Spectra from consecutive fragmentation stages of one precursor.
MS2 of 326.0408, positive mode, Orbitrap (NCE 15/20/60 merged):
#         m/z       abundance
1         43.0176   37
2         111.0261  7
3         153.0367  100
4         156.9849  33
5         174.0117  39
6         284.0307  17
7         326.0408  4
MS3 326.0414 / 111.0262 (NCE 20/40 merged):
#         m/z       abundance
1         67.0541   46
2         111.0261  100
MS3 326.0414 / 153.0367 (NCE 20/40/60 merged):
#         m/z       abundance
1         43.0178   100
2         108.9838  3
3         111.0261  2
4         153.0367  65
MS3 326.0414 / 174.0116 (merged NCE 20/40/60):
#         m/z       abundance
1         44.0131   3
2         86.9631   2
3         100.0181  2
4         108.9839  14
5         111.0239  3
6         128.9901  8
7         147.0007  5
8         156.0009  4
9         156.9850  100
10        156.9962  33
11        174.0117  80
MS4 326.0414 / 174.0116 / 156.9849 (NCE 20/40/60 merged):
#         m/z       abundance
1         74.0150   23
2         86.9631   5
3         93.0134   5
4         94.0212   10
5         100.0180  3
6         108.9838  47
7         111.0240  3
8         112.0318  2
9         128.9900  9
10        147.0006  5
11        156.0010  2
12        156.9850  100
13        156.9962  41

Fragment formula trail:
C15H14ClFNO2S+, minus C9H7ClFNO2 gives C6H7S+
C15H14ClFNO2S+, minus C7H5ClFNO gives C8H9OS+
C15H14ClFNO2S+, minus C8H8OS gives C7H6ClFNO+, minus H3N gives C7H3ClFO+
Which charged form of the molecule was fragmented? [M+H]+. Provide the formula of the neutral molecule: C15H13ClFNO2S. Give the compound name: N-(2-(5-acetylthiophen-2-yl)ethyl)-2-chloro-6-fluorobenzamide. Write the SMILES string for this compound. CC(=O)c1ccc(CCNC(=O)c2c(F)cccc2Cl)s1.
